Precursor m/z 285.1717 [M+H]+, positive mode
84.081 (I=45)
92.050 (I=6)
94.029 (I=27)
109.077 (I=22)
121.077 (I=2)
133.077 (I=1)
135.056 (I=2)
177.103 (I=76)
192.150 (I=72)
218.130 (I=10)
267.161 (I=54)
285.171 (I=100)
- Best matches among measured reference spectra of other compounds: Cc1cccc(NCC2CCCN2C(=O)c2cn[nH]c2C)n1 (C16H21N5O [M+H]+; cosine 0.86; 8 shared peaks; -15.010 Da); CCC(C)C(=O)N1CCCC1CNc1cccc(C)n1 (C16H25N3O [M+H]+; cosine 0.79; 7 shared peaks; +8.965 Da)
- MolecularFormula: C16H20N4O
- Give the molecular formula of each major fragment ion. 267.161 C16H19N4+, 218.130 C12H16N3O+, 192.150 C11H18N3+, 177.103 C10H13N2O+, 109.077 C6H9N2+, 94.029 C5H4NO+, 92.050 C6H6N+, 84.081 C5H10N+
- Best-matching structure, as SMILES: Cc1cccc(NCC2CCCN2C(=O)c2ccc[nH]2)n1
- Instrument: Bruker timsTOF Pro 2
- Which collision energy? 20/40/60 eV combined
- CCS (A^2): 165.4
